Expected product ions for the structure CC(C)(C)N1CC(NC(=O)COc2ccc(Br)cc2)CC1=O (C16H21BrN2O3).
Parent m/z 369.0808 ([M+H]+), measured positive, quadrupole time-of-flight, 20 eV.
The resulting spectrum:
m/z:
84.0441; 140.1069; 313.0188; 369.0811
I(rel):
100; 6; 61; 11
ion:
C4H6NO+; C8H14NO+; C12H14BrN2O3+; C16H22BrN2O3+
